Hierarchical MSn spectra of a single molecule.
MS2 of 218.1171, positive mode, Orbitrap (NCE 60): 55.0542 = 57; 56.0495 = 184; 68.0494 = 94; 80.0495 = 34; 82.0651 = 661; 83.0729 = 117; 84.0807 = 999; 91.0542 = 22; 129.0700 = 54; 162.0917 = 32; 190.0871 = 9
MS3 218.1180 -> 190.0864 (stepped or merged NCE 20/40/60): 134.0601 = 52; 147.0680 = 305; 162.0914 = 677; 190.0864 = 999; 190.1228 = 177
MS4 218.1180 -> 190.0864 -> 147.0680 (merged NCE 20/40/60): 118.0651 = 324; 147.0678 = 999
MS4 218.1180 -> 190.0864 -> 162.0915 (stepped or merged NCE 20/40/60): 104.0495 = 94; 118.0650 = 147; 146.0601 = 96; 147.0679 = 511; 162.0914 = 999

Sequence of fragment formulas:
C13H16NO2+ -(C2H4)-> C11H12NO2+ -(C2H3O)-> C9H9NO+
C13H16NO2+ -(C2H4)-> C11H12NO2+ -(CO)-> C10H12NO+
Q: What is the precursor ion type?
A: [M+H]+
Q: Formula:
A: C13H15NO2
Q: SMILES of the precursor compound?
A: O=C1C=C2C=CC3CC2(O1)C1CCCCN31
Q: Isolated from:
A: Flueggea suffruticosa, Flueggea virosa, Margaritaria indica, Margaritaria discoidea
